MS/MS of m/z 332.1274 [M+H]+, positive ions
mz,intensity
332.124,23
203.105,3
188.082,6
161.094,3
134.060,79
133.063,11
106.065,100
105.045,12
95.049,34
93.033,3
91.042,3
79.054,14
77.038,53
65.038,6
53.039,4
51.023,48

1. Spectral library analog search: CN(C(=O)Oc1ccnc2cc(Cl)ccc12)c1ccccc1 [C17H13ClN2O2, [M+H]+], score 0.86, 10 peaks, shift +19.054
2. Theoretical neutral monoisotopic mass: 331.1208
3. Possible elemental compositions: C8H20Cl2FN9 (-0.5 ppm), C15H18N5O2P (+0.9 ppm), C11H15F2N7O3 (-1.0 ppm), C21H17NO3 (-2.2 ppm), C16H20F3NOS (-5.0 ppm); 30 CHNOPSFCl formulas within 5 ppm
4. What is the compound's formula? C21H17NO3
5. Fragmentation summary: 134.060 C8H8NO+, 106.065 C7H8N+, 95.049 C6H7O+, 93.033 C6H5O+, 91.042 C6H5N+, 79.054 C6H7+, 77.038 C6H5+, 65.038 C5H5+
6. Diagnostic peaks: 77.038 = phenyl
7. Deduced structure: CN(C(=O)Oc1ccc(C(=O)c2ccccc2)cc1)c1ccccc1
8. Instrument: Orbitrap ID-X, MSn scans merged into one pseudo-MS2
9. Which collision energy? stepped or merged NCE 20/30/40/60
